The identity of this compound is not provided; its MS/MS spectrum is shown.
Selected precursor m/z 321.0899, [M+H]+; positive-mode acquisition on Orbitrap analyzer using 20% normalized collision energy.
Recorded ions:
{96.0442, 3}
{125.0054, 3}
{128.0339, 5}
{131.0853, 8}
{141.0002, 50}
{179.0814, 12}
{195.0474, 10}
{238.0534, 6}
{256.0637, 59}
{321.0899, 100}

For [M+H]+ the neutral molecule weighs 321.0899 - 1.0073 = 320.0826.
40 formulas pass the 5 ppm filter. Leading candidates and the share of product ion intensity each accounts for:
C15H16N2O4S -1.4 ppm, 100%
C13H10F2N6O2 -2.2 ppm, 63%
C12H17FN2O5S -5.0 ppm, 100%
Result: C15H16N2O4S (-1.4 ppm, RDBE 9). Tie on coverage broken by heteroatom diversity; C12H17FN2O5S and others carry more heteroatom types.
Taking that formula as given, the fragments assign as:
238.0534 C11H12NO3S+, loss of C4H5NO
195.0474 C10H11O2S+, loss of C5H6N2O2
179.0814 C9H11N2O2+, loss of C6H6O2S
141.0002 C6H5O2S+, loss of C9H12N2O2
96.0442 C5H6NO+, loss of C10H11NO3S
Parts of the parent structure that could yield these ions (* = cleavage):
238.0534 *C(=O)N1CCC(S(=O)(=O)c2ccccc2)C1
195.0474 *CCC(C*)S(=O)(=O)c1ccccc1
179.0814 *C1CCN(C(=O)c2cc(C)on2)C1
141.0002 *S(=O)(=O)c1ccccc1
Spectrum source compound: Cc1cc(C(=O)N2CCC(S(=O)(=O)c3ccccc3)C2)no1, C15H16N2O4S.
